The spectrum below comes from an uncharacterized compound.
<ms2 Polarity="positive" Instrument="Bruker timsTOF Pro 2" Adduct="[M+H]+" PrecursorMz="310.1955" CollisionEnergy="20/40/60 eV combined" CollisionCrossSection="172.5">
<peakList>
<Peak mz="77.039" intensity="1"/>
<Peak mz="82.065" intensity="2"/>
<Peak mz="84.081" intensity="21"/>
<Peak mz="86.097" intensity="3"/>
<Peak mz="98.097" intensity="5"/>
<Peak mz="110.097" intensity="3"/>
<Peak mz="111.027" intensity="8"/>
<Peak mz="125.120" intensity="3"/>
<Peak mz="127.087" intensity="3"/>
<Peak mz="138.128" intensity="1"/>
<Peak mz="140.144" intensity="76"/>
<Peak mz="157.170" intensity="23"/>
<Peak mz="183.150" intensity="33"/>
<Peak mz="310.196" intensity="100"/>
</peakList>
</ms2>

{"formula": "C16H27N3OS", "name": "1-[1-(2-methylpropyl)piperidin-4-yl]-3-[2-(thiophen-3-yl)ethyl]urea", "smiles": "CC(C)CN1CCC(NC(=O)NCCc2ccsc2)CC1"}
